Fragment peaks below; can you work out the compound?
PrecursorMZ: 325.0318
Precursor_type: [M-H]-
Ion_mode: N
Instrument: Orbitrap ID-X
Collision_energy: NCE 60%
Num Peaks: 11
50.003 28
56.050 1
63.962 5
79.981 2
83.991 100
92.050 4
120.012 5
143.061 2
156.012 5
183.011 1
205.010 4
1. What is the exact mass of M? 326.0395
2. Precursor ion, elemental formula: C13H13N2O4S2-
3. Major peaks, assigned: 205.010 C6H9N2O2S2-; 156.012 C6H6NO2S-; 120.012 C3H6NO2S-; 83.991 C3H2NS-; 63.962 O2S-
4. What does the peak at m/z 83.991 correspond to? C3H2NS-
5. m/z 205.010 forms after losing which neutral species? C7H4O2
6. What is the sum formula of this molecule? C13H14N2O4S2
7. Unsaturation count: 8
8. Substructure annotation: carboxylic acid; sulfonamide; benzene ring; thiazole
9. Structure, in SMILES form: CC(C)(NS(=O)(=O)c1cccc(C(=O)O)c1)c1nccs1
